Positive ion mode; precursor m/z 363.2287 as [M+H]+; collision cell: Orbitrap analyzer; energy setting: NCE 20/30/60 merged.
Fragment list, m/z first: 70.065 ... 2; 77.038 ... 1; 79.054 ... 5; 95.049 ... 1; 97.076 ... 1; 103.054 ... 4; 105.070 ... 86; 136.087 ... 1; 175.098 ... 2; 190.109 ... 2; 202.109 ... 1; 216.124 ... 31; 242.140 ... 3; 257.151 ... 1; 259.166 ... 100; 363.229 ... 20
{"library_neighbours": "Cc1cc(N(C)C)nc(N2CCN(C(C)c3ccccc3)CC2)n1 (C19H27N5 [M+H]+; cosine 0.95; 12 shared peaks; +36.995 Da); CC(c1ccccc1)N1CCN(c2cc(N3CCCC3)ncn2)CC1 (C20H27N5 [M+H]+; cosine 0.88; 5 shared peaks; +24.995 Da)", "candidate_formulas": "C13H30N8O2S (+0.5 ppm), C17H31FN2O5 (-0.8 ppm), C20H36ClFS (+1.1 ppm), C21H26N6 (-1.3 ppm); 14 CHNOPSFCl formulas within 5 ppm", "formula": "C21H26N6", "precursor_ion": "C21H27N6+", "fragments": "259.166 C13H19N6+; 216.124 C11H14N5+; 105.070 C8H9+; 103.054 C8H7+; 79.054 C6H7+", "rdbe": "12", "smiles": "Cc1cc(C)n(-c2cc(N3CCN(C(C)c4ccccc4)CC3)ncn2)n1"}
